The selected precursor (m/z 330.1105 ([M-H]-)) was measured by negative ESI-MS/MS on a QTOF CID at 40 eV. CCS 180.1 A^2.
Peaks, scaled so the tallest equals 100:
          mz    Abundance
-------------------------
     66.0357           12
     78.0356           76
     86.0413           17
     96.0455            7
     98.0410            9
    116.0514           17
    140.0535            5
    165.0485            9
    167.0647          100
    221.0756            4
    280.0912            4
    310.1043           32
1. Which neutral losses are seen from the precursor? FH (hydrogen fluoride) to 310.1043
2. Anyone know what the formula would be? C14H19F2N3O2S
3. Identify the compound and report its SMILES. CC1CCc2nc(NC(=O)N3CCOCC(F)(F)C3)sc2C1
